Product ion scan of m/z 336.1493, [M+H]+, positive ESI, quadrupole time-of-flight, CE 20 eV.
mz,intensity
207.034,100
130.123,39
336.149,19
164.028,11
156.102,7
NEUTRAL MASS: 335.1416
FORMULA: C15H21N5O2S
SMILES: CCCC1CN(C(=O)NCc2nc(-c3cccs3)n[nH]2)CCO1
